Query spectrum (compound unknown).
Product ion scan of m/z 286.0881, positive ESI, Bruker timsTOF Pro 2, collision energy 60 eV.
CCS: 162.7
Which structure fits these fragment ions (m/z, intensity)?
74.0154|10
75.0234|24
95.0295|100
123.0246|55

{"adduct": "[M+H]+", "formula": "C16H12FNO3", "rdbe": "11", "smiles": "O=C(O)c1ccc2c(c1)CCN2C(=O)c1ccccc1F"}
